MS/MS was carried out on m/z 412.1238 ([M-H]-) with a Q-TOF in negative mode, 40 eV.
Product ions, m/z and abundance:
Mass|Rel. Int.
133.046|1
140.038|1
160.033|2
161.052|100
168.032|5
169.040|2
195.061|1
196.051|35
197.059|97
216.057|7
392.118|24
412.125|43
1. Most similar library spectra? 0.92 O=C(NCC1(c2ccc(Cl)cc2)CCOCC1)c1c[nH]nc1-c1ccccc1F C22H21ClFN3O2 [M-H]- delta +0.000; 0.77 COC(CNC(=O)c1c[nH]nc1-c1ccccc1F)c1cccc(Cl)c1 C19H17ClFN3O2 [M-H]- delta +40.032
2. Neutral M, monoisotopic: 413.1306
3. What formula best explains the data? C22H21ClFN3O2
4. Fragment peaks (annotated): 197.059 C13H9O2-, 196.051 C11H6N3O-, 161.052 C9H6FN2-
5. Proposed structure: O=C(NCC1(c2cccc(Cl)c2)CCOCC1)c1c[nH]nc1-c1ccccc1F
6. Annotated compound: N-{[4-(3-chlorophenyl)oxan-4-yl]methyl}-3-(2-fluorophenyl)-1H-pyrazole-4-carboxamide
